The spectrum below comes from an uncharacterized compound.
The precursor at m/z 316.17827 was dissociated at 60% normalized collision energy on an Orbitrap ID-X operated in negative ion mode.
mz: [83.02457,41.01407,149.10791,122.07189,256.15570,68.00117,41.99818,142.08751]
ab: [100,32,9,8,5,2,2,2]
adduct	[M-H]-
formula	C16H23N5O2
smiles	C1CCCCC1c1cc(C(=O)NC(C)(C)c2noc(C)n2)n[nH]1
